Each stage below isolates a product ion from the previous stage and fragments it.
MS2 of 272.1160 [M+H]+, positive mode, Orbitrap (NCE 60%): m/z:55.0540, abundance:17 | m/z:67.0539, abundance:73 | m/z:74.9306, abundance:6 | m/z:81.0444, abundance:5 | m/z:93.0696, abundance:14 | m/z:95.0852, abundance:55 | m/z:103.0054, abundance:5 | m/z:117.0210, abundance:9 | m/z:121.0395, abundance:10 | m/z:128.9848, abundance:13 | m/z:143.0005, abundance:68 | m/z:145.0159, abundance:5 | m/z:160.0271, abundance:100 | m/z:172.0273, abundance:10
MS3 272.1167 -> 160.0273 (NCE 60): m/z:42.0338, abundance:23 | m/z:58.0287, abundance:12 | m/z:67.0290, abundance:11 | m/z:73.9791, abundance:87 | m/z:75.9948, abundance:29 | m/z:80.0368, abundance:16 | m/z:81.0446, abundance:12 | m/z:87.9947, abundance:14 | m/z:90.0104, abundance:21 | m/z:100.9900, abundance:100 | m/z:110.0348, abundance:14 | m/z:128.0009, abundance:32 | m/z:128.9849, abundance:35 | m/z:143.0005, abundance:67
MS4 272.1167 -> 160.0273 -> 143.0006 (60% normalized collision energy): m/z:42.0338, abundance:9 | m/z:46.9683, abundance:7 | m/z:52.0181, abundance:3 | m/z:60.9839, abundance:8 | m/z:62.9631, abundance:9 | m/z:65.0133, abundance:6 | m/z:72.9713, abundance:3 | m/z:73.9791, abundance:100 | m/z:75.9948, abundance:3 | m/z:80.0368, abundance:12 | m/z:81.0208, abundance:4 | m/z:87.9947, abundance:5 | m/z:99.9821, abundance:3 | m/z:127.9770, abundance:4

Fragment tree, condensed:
C12H19ClN3O2+ -(C7H12O)-> C5H7ClN3O+ -(H3N)-> C5H4ClN2O+
- What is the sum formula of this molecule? C12H18ClN3O2
- Which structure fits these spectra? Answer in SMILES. COc1ncc(Cl)c(NCC2(O)CCCCC2)n1
